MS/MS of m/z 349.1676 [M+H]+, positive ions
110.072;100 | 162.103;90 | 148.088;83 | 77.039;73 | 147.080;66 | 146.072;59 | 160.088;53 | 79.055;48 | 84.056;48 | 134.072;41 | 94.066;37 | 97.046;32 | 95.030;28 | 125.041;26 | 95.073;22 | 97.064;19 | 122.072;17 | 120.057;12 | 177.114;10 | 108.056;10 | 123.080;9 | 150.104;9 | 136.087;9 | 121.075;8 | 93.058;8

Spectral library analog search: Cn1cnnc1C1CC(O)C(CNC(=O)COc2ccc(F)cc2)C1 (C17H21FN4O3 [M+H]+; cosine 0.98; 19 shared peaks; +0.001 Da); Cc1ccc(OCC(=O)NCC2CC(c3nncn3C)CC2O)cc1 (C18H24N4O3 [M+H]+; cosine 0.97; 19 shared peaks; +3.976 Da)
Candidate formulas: C17H21FN4O3 (+1.6 ppm), C14H22F2N4O4 (-1.7 ppm), C9H26ClFN8OS (-5.6 ppm), C10H18F2N10O2 (+6.0 ppm); 60 CHNOPSFCl formulas within 10 ppm
Molecular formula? C17H21FN4O3
What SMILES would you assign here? Cn1cnnc1C1CC(O)C(CNC(=O)COc2ccccc2F)C1
Library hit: 2-(2-fluorophenoxy)-N-{[(1R,2R,4S)-2-hydroxy-4-(4-methyl-4H-1,2,4-triazol-3-yl)cyclopentyl]methyl}acetamide
Instrument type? Bruker timsTOF Pro 2
Which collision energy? 60 eV
Collision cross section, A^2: 184.0
